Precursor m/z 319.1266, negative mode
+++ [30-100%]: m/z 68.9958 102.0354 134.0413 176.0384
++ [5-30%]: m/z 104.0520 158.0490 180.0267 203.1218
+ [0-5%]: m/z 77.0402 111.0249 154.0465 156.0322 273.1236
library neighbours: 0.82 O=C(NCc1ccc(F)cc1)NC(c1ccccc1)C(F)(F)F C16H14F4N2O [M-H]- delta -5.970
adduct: [M+HCOO]-
candidate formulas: C13H17F3N2O (-3.3 ppm), C10H19ClN6O (-9.1 ppm), C9H21F2N2O3P (+9.5 ppm); 19 CHNOPSFCl formulas within 10 ppm
formula: C13H17F3N2O
fragments: 134.0413 C8H5FN-; 102.0354 C7H4N-; 68.9958 CF3-
groups: urea; benzene ring; trifluoromethyl
smiles: c1ccccc1C(NC(=O)NC(C)CC)C(F)(F)F
name: 3-(butan-2-yl)-1-(2,2,2-trifluoro-1-phenylethyl)urea
instrument: Bruker timsTOF Pro 2
collision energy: 40 eV
ccs: 169.3
